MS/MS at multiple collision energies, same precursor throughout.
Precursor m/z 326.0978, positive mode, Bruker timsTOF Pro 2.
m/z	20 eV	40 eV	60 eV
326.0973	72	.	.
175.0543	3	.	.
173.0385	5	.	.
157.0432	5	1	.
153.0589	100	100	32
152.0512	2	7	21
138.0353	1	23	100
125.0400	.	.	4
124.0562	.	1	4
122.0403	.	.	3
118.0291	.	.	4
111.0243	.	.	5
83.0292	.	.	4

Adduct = [M+H]+
Fragments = 152.0512 C8H7FNO+; 138.0353 C7H5FNO+
Formula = C14H16FN3O3S
Smiles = c12c(F)cccc1OCCN2S(=O)(=O)c1cn(C(C)C)cn1
